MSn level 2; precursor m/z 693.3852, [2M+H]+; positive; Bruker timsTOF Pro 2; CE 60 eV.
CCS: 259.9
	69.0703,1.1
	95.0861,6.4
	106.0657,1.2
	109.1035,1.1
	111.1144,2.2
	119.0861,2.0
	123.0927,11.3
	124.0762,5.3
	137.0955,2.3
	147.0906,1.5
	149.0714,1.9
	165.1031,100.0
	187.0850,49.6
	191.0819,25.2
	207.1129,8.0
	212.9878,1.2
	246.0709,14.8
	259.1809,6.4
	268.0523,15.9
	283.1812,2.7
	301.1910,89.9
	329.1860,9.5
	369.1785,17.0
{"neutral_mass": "346.1893", "formula": "C19H26N2O4", "precursor_ion": "C38H53N4O8+", "smiles": "CC(=O)Nc1cc(NC(=O)CC2(C(=O)O)CCCCCC2)ccc1C"}
